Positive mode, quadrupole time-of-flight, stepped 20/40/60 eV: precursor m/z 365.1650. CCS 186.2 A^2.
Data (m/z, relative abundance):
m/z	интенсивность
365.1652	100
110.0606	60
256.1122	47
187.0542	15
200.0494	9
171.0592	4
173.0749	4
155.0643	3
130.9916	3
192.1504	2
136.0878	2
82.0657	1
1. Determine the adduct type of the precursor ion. [M+H]+
2. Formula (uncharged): C17H24N4O3S
3. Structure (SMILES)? Cc1ncccc1OC1CCN(S(=O)(=O)c2cn(CC(C)C)cn2)C1
4. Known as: 2-methyl-3-[(1-{[1-(2-methylpropyl)-1H-imidazol-4-yl]sulfonyl}pyrrolidin-3-yl)oxy]pyridine
